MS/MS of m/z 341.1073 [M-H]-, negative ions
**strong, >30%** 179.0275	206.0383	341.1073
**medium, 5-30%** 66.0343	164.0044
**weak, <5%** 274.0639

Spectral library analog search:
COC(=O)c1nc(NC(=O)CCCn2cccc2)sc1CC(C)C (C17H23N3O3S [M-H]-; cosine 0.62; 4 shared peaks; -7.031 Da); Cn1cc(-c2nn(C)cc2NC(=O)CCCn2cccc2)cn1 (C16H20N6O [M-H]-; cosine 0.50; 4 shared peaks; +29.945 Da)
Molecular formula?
C17H18N4O2S
Give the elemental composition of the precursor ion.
C17H17N4O2S-
What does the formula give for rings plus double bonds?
11
Molecular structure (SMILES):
CC(=O)Nc1ccc2nc(NC(=O)CCCn3cccc3)sc2c1
Instrument:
Orbitrap ID-X
Which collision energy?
merged NCE 20/45/60
